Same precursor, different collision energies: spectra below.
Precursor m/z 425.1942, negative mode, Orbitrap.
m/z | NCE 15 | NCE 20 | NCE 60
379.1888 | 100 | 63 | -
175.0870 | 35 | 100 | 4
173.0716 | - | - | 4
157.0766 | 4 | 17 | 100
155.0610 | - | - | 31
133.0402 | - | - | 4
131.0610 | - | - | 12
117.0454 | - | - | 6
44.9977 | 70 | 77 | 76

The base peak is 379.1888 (C20H23N6O2-) when the collision energy is low and 157.0766 (C10H9N2-) when it is high.
Question: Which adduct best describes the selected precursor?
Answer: [M+HCOO]-
Question: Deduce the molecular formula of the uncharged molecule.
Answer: C20H24N6O2
Question: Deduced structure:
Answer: O=C(Nc1ccccc1N1CCCC1=O)NC1CCCN(c2ncccn2)C1
